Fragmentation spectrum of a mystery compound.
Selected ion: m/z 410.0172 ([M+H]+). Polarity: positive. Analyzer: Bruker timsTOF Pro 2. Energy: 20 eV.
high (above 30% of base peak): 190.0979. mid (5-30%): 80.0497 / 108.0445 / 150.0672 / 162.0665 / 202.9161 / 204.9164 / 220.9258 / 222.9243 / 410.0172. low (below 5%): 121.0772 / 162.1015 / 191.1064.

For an [M+H]+ ion, the uncharged species has mass 410.0172 - 1.0073 = 409.0099 Da.
Elemental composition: C16H16BrN3O3S, +0.9 ppm, RDBE 10.
Observed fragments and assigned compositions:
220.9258 C6H6BrO2S+, loss of C10H11N3O
202.9161 C6H4BrOS+, loss of C10H13N3O2
190.0979 C10H12N3O+, loss of C6H5BrO2S
162.0665 C8H8N3O+, loss of C8H9BrO2S
150.0672 C7H8N3O+, loss of C9H9BrO2S
108.0445 C6H6NO+, loss of C10H11BrN2O2S
80.0497 C5H6N+, loss of C11H11BrN2O3S
Structure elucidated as CC(C)(c1noc(C2(C#N)CCC2)n1)S(=O)(=O)c1ccc(Br)cc1; its formula is C16H16BrN3O3S.
